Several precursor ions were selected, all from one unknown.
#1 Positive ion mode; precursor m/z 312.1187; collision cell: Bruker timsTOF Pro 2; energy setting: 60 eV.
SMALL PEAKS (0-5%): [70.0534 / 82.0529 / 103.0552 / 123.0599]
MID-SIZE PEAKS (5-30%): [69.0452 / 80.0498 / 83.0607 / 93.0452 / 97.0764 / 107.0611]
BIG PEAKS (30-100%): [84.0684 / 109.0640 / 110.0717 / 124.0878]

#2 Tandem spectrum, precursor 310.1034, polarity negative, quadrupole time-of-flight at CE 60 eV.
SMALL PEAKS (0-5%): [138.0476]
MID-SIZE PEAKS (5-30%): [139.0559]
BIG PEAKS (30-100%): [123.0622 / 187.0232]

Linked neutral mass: 311.1114 from 312.1187 as [M+H]+, 311.1107 from 310.1034 as [M-H]-
{"formula": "C14H18FN3O2S", "fragments": "from the [M+H]+ precursor, 110.0717 C5H8N3+; 97.0764 C5H9N2+; 93.0452 C5H5N2+; 83.0607 C4H7N2+; 80.0498 C5H6N+", "smiles": "CCc1nn(C)cc1NS(=O)(=O)c1cc(C)c(F)c(C)c1"}
